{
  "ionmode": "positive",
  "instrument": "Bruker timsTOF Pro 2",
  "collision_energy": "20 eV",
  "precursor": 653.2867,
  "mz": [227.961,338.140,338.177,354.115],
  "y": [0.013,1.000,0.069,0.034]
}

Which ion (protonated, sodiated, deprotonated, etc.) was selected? [2M+Na]+
Elemental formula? C16H18FN5O
What's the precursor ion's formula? C32H36F2N10NaO2+
